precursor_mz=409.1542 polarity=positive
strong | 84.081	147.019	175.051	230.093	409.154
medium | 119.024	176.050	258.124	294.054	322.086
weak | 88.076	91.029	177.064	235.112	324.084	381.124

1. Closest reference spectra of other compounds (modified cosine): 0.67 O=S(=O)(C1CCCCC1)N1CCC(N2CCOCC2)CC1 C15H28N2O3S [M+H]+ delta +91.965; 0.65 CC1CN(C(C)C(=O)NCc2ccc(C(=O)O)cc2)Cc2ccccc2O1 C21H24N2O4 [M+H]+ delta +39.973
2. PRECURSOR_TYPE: [M+H]+
3. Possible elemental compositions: C18H24N4O5S (+0.4 ppm), C14H26F2O11 (+6.4 ppm), C17H25FO10 (+9.2 ppm), C17H23F3N2O6 (-9.5 ppm); 167 CHNOPSFCl formulas within 10 ppm
4. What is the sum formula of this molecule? C18H24N4O5S
5. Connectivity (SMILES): CCc1noc2ncc(C(=O)N3CCCC(S(=O)(=O)N4CCOCC4)C3)cc12
6. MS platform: Bruker timsTOF Pro 2
7. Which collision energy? stepped 20/40/60 eV
8. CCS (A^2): 195.1
